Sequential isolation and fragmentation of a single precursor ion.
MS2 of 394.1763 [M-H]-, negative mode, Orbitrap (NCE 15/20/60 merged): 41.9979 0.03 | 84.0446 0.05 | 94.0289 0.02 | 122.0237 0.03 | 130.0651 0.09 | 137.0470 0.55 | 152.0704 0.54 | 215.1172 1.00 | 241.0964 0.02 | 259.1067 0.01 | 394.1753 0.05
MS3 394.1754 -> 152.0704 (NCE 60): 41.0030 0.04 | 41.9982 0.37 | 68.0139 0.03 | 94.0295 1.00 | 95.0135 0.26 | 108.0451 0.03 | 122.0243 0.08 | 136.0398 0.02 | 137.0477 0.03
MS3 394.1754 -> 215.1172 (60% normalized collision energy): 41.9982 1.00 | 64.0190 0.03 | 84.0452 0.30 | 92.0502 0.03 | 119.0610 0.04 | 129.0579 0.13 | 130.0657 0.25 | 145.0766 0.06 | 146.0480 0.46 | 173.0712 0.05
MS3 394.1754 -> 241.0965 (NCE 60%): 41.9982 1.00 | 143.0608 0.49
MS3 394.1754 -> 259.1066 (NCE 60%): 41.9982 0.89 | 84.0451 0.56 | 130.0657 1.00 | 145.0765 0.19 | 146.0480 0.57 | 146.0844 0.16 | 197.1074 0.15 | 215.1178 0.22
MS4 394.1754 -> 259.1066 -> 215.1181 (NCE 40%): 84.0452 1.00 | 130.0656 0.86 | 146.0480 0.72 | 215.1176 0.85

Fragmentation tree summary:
C22H24N3O4- -(C8H11NO2)-> C14H13N2O2-
{"formula": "C22H25N3O4", "smiles": "COc1cc(NC(=O)Nc2ccc3c(c2)CCCN3C(=O)C2CC2)cc(OC)c1"}
